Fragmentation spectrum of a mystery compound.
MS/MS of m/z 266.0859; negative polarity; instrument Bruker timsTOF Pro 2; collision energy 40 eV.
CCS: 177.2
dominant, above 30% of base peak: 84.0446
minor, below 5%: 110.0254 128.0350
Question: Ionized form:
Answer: [M-H]-
Question: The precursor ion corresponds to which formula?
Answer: C13H16NO3S-
Question: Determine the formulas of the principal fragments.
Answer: 110.0254 C5H4NO2-, 84.0446 C4H6NO-
Question: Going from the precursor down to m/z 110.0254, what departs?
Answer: C8H12OS
Question: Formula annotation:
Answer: C13H17NO3S
Question: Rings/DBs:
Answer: 6
Question: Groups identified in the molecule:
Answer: carboxylic acid; amide; thiophene
Question: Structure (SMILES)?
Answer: Cc1cc(C(C)NC(=O)C2CC2C(=O)O)c(C)s1
